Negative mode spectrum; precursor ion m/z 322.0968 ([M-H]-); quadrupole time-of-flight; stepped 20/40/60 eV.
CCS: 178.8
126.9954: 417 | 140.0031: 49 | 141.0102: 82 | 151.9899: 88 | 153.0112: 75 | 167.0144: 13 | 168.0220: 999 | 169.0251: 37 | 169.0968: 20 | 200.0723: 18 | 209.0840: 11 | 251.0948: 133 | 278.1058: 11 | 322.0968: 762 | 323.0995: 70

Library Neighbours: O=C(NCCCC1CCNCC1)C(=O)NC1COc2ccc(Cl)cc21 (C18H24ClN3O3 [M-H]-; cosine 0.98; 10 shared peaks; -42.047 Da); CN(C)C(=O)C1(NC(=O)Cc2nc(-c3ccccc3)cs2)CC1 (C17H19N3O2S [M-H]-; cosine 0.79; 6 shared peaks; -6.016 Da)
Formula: C15H18ClN3O3
Smiles: NC1CC(CNC(=O)C(=O)NC2COc3ccc(Cl)cc32)C1
